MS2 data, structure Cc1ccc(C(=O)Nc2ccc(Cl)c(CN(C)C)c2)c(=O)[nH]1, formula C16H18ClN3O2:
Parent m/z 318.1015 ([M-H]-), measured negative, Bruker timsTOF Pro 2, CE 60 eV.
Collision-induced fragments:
108.0455 -> I=1000;
139.0193 -> I=753;
274.0509 -> I=146;
103.0421 -> I=78;
183.0705 -> I=62;
275.0585 -> I=37;
107.0376 -> I=31
